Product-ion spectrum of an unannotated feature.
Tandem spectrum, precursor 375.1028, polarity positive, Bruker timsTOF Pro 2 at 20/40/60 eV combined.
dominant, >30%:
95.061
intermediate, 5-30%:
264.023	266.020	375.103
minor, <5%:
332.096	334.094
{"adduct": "[M+H]+", "formula": "C18H16ClFN4O2", "smiles": "Cn1ccc(CNC(=O)c2cn(C3CC3)c3cc(Cl)c(F)cc3c2=O)n1"}
